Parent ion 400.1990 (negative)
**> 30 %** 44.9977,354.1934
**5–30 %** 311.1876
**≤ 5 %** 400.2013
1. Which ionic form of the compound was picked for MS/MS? [M+HCOO]-
2. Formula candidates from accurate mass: C19H25N5O2 (-0.1 ppm), C11H29N7O4S (+1.8 ppm), C16H34FNO2S2 (-2.0 ppm), C14H25F4N5O (+3.6 ppm), C18H29NO6 (+3.7 ppm); 16 CHNOPSFCl formulas within 5 ppm
3. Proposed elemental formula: C19H25N5O2
4. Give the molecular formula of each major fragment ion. 354.1934 C19H24N5O2-; 311.1876 C18H23N4O-
5. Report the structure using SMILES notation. CC(C)(C)c1nn(-c2ccccc2)cc1C(=O)NC1CCN(C(N)=O)C1
6. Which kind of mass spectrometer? Orbitrap ID-X
7. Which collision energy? 15% (normalized)
